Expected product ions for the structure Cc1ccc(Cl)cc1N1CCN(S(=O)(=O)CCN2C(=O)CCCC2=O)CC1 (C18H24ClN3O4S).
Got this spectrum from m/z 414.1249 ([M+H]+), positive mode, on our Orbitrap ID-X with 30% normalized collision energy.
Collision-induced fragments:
112.0756 6 C6H10NO+
140.0706 98 C7H10NO2+
168.0576 7 C9H11ClN+
204.0328 100 C7H10NO4S+
209.0844 3
210.0922 11
211.1000 10
414.1256 12 C18H25ClN3O4S+
